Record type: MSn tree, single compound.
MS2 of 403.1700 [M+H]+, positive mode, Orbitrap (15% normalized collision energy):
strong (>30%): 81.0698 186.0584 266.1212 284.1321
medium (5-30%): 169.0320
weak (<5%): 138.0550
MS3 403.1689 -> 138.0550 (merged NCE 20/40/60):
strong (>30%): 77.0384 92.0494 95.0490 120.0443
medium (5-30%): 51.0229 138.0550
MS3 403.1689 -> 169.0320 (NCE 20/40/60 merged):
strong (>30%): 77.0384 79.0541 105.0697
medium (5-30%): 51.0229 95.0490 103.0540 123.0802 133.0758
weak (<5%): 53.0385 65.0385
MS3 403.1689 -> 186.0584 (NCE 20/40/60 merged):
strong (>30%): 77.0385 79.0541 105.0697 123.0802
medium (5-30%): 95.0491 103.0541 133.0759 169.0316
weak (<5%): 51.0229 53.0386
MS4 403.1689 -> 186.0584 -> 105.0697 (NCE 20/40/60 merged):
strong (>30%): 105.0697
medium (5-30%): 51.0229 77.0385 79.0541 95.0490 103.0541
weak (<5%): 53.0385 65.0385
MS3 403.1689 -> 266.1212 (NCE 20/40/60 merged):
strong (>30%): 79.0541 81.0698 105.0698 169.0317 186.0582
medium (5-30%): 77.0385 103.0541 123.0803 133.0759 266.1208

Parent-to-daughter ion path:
C21H27N2O4S+ -(C14H19NO2S)-> C7H8NO2+
C21H27N2O4S+ -(C13H18N2O2)-> C8H9O2S+
C21H27N2O4S+ -(C13H15NO2)-> C8H12NO2S+ -(H3NO2S)-> C8H9+
C21H27N2O4S+ -(C7H7NO2)-> C14H20NO2S+
Formula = C21H26N2O4S
Smiles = Cc1ccc(C)c(S(=O)(=O)NC2CCCC(OC(=O)Nc3ccccc3)C2)c1
